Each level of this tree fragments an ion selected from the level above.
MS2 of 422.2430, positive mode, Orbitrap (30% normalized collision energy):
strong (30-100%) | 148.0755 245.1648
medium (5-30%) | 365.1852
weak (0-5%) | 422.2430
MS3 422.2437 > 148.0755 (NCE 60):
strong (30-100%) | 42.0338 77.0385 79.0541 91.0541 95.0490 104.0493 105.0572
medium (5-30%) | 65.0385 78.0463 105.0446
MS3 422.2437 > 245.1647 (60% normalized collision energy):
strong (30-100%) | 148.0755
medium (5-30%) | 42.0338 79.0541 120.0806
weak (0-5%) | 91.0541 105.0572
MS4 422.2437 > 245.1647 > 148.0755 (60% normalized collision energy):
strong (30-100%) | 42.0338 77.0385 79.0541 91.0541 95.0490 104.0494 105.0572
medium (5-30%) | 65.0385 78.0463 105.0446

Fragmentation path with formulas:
C25H32N3O3+ -(C16H22N2O2)-> C9H10NO+
C25H32N3O3+ -(C10H11NO2)-> C15H21N2O+ -(C6H11N)-> C9H10NO+
- Name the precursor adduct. [M+H]+
- Identify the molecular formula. C25H31N3O3
- 2D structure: CN(C)c1ccc(C(=O)N2CCCC(COc3ccc(C(=O)NC4CC4)cc3)C2)cc1
- Assigned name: N-CYCLOPROPYL-4-({1-[4-(DIMETHYLAMINO)BENZOYL]PIPERIDIN-3-YL}METHOXY)BENZAMIDE
